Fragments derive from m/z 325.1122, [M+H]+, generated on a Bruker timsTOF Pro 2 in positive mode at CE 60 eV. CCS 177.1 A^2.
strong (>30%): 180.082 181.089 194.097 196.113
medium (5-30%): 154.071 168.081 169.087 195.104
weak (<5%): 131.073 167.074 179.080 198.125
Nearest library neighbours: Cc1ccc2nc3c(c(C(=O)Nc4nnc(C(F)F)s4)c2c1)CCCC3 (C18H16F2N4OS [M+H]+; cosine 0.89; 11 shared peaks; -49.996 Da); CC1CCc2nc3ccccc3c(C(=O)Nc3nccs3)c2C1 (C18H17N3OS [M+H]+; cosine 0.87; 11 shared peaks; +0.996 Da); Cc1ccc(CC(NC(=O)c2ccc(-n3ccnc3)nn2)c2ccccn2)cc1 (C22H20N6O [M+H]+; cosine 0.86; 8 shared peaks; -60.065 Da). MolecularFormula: C17H16N4OS. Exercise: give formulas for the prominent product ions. 196.113 C14H14N+, 195.104 C14H13N+, 194.097 C14H12N+, 181.089 C13H11N+, 180.082 C13H10N+. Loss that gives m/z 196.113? C3H3N3OS. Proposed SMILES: Cc1ccc2nc3c(c(C(=O)Nc4nncs4)c2c1)CCCC3.
